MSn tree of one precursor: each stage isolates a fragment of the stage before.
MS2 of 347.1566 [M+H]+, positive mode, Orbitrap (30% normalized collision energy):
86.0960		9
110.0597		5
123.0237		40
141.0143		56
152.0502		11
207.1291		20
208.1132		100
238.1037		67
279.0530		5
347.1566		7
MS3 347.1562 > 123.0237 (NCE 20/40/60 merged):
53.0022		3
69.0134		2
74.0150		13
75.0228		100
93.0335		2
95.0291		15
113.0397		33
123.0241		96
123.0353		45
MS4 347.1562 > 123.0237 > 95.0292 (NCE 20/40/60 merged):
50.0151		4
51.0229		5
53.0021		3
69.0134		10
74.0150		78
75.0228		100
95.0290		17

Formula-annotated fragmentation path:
C19H21F2N2O2+ -(C12H17FN2O)-> C7H4FO+ -(CO)-> C6H4F+
formula: C19H20F2N2O2
smiles: CC(C)(CNC(=O)c1ccccc1F)CNC(=O)c1ccccc1F
